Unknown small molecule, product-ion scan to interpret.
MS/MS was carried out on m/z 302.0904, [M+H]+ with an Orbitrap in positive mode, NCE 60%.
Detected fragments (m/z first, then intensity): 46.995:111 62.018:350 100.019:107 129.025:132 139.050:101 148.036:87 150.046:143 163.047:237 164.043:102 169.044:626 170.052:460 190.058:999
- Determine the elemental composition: C13H11F4N3O
- What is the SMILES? Fc1ccc(OCCNc2nccc(C(F)(F)F)n2)cc1
